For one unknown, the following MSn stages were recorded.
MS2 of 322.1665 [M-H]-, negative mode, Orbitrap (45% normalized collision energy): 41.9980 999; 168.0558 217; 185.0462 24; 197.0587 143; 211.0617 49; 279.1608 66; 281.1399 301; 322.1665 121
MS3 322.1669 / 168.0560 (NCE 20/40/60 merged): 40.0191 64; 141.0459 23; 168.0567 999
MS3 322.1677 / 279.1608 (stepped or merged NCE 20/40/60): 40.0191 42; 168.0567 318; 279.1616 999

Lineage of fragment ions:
C18H20N5O-, minus C8H14N2O gives C10H6N3-
C18H20N5O-, minus CHNO gives C17H19N4-
Composition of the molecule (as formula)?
C18H21N5O
Canonical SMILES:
Cc1nnc(-c2nnc(NCC3CCCCC3)c3ccccc23)o1
Give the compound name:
N-(CYCLOHEXYLMETHYL)-4-(5-METHYL-1,3,4-OXADIAZOL-2-YL)PHTHALAZIN-1-AMINE
